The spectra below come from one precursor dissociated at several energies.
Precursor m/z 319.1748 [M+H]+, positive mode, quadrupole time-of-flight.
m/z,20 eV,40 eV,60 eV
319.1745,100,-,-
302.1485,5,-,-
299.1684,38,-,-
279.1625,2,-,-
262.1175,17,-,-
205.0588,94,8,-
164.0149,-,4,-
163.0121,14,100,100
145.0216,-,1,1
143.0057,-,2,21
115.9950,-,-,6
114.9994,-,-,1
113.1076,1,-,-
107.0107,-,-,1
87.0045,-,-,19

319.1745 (C14H22F3N4O+) rules the low-energy spectrum, and 163.0121 (C5H2F3N2O+) rules the high-energy one.
Q: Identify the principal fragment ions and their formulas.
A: 299.1684 C14H21F2N4O+, 262.1175 C11H15F3N3O+, 205.0588 C8H8F3N2O+, 163.0121 C5H2F3N2O+, 143.0057 C5HF2N2O+
Q: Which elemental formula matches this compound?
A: C14H21F3N4O
Q: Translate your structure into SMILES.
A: CC1CN(C(=O)c2cnn(C(C)C)c2C(F)(F)F)CC(C)N1
